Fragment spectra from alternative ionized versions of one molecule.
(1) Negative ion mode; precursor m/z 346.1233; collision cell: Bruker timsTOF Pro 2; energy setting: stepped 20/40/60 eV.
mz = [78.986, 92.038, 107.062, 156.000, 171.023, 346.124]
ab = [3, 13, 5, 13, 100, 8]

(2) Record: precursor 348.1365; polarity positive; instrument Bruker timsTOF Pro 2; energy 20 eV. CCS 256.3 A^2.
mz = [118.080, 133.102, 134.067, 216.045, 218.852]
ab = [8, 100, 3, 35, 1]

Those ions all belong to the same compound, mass 347.1306 from 346.1233 as [M-H]-, 347.1292 from 348.1365 as [M+H]+.
{"formula": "C17H21N3O3S", "fragments": "from the [M+H]+ precursor, 133.102 C10H13+", "smiles": "Cc1ccc(C(C)NC(=O)Nc2cc(S(C)(=O)=O)ccn2)cc1C"}
